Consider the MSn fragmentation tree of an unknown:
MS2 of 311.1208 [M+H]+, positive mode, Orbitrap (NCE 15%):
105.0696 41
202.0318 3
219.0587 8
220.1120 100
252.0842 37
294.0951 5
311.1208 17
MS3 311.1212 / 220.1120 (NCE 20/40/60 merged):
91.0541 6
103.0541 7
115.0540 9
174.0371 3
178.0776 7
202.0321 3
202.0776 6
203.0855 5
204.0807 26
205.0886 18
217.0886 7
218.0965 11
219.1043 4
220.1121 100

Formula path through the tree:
C18H19N2OS+, minus C2H5NOS gives C16H14N+
Chemical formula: C18H18N2OS. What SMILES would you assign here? Cc1ccccc1Cn1cc(SCC(N)=O)c2ccccc21.
